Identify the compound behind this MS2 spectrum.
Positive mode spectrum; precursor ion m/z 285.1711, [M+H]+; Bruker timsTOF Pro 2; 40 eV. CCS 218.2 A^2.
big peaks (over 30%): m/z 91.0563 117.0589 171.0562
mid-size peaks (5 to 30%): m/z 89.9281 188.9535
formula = C16H20N4O
smiles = NCC1CCC(NC(=O)c2ccnn2-c2ccccc2)C1
